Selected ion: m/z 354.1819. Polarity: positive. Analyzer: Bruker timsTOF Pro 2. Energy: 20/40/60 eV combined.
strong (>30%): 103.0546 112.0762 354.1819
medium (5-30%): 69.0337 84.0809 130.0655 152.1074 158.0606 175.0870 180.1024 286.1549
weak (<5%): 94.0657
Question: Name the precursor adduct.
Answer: [M+H]+
Question: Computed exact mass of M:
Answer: 353.1739
Question: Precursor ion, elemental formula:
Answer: C20H24N3O3+
Question: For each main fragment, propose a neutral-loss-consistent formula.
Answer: 180.1024 C10H14NO2+, 158.0606 C10H8NO+, 130.0655 C9H8N+, 112.0762 C6H10NO+, 84.0809 C5H10N+
Question: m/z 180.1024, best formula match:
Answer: C10H14NO2+
Question: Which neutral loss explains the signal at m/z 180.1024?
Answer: C10H10N2O
Question: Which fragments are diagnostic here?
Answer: 84.0809 = tetrahydropyridinium (piperidine type)
Question: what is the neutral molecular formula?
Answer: C20H23N3O3
Question: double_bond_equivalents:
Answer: 11
Question: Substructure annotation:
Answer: amide; benzene ring; piperidine
Question: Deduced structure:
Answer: o1cc(CNC(=O)C2CCN(C(=O)C3CC3)CC2)nc1-c1ccccc1
